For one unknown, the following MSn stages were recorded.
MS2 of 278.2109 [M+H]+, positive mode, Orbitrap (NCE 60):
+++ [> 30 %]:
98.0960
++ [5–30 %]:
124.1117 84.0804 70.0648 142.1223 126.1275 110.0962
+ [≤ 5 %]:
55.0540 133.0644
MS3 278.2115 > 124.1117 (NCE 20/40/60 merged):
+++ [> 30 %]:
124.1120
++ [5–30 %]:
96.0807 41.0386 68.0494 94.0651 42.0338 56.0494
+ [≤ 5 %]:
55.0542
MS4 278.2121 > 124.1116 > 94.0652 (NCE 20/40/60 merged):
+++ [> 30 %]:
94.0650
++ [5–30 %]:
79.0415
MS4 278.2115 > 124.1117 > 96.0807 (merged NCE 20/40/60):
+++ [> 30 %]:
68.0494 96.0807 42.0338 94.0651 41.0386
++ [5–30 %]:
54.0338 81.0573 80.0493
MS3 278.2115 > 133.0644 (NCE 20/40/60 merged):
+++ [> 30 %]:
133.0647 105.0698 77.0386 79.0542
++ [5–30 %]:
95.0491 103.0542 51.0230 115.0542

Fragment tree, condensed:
C17H28NO2+ -(C9H14O2)-> C8H14N+ -(C2H6)-> C6H8N+
C17H28NO2+ -(C9H14O2)-> C8H14N+ -(C2H4)-> C6H10N+
C17H28NO2+ -(C8H19NO)-> C9H9O+
Q: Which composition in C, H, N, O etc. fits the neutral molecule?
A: C17H27NO2
Q: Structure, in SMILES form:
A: CCCc1ccc(OCC(O)CN2CCCCC2)cc1
